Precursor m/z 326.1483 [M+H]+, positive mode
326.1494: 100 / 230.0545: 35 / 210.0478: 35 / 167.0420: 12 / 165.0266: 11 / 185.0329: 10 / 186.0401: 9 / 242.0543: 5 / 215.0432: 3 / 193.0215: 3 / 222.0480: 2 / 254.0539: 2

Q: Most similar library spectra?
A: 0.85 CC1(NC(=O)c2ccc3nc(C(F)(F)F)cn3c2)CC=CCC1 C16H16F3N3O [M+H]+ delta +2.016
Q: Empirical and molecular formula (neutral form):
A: C16H18F3N3O
Q: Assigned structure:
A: CC(C)C1(CNC(=O)c2ccc3nc(C(F)(F)F)cn3c2)CC1
Q: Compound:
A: N-{[1-(propan-2-yl)cyclopropyl]methyl}-2-(trifluoromethyl)imidazo[1,2-a]pyridine-6-carboxamide
Q: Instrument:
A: Bruker timsTOF Pro 2
Q: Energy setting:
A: stepped 20/40/60 eV
Q: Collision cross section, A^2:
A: 180.5
